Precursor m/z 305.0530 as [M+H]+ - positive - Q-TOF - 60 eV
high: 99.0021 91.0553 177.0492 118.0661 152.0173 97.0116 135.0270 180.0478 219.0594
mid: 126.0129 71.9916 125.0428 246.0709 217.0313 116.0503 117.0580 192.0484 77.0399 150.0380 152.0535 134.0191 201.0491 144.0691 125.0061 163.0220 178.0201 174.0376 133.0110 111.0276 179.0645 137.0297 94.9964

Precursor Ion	C13H13N4OS2+
Fragments	219.0594 C11H11N2OS+; 177.0492 C9H9N2S+; 99.0021 C3H3N2S+
Formula	C13H12N4OS2
Groups	thiophene, pyrimidine
Smiles	O=c1[nH]c(Cc2cnsn2)nc2sc3c(c12)CCCC3
